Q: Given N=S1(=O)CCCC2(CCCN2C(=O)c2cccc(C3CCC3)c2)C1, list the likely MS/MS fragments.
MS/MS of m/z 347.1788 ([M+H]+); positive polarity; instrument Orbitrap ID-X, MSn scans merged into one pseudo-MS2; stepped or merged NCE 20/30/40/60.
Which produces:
[95.049] 11
[103.054] 15
[121.065] 13
[129.070] 10
[130.078] 10
[131.049] 74
[159.080] 23
[212.107] 29
[240.138] 35
[254.154] 60
[282.185] 100
[347.178] 50
